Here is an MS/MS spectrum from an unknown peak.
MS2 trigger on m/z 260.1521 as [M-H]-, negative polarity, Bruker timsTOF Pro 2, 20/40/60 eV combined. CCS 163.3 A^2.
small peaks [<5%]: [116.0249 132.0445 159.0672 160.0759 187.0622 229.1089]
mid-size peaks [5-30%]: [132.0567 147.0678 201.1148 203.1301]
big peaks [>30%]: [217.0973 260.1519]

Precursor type [M-H]-; M(neutral) = 260.1521 + 1.0073 = 261.1594 Da.
Within 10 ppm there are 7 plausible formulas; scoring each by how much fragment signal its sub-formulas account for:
C13H19N5O +1.6 ppm, 100%
C11H24N3O2P -4.7 ppm, 76%
C12H23NO5 +6.7 ppm, 77%
Highest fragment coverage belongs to C13H19N5O, which deviates by +1.6 ppm and has RDBE 7.
Here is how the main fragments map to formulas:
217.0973 C10H11N5O-, loss of C3H7
203.1301 C11H15N4-, loss of C2H3NO
201.1148 C11H13N4-, loss of C2H5NO
147.0678 C7H7N4-, loss of C6H11NO
132.0567 C7H6N3-, loss of C6H12N2O
Taken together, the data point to CNC(=O)C(Nc1ccnc2c1cnn2C)C(C)C (C13H19N5O).
